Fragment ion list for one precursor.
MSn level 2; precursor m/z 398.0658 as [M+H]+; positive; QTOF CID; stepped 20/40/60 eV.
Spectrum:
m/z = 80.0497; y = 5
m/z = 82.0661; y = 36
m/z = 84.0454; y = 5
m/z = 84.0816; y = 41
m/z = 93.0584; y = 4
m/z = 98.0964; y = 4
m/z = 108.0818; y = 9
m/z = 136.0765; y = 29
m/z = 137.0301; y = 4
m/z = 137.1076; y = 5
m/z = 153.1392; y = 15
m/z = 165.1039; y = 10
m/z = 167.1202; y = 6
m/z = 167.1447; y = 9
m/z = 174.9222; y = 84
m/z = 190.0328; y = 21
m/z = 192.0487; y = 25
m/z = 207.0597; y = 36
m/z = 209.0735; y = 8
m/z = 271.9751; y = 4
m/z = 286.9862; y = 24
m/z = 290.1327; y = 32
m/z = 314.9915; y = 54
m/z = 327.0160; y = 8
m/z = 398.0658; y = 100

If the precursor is [M+H]+, then M = 398.0658 - 1.0073 = 397.0585 Da.
Elemental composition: C15H20BrN5OS, +3.4 ppm, RDBE 8.
The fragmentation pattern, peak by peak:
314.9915 C10H12BrN4OS+, loss of C5H9N
174.9222 C5H4BrS+, loss of C10H17N5O
137.0301 C7H7NS+, loss of C8H14BrN4O
84.0816 C5H10N+, loss of C10H11BrN4OS; tetrahydropyridinium (piperidine type)
82.0661 C5H8N+, loss of C10H13BrN4OS
Candidate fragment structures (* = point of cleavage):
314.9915 *n1nnc(C(=O)N(C)Cc2csc(Br)c2)c1C
174.9222 *Cc1csc(Br)c1
84.0816 *C1CCNCC1
82.0661 *C1CCNCC1
The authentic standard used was N-[(5-bromothiophen-3-yl)methyl]-N,5-dimethyl-1-(piperidin-4-yl)-1H-1,2,3-triazole-4-carboxamide, C15H20BrN5OS, SMILES c1(Br)cc(CN(C)C(=O)c2nnn(C3CCNCC3)c2C)cs1.
